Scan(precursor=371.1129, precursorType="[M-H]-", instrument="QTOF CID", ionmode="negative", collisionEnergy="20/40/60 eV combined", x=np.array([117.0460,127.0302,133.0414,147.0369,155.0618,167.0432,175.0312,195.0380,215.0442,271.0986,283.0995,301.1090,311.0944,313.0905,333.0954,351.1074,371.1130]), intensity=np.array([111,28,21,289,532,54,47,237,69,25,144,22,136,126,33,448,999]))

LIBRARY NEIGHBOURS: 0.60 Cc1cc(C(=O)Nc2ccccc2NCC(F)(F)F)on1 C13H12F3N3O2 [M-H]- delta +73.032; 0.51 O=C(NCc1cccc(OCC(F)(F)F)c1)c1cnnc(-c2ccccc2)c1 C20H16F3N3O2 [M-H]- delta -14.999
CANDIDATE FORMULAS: C19H15F3N4O (+1.0 ppm), C11H22F2N6O2S2 (-3.2 ppm), C21H16N4O3 (-5.5 ppm), C15H21ClF4N2O2 (-7.0 ppm); 120 CHNOPSFCl formulas within 10 ppm
FORMULA: C19H15F3N4O
SMILES: O=C(Nc1ccccc1NCC(F)(F)F)c1cnc(-c2ccccc2)nc1
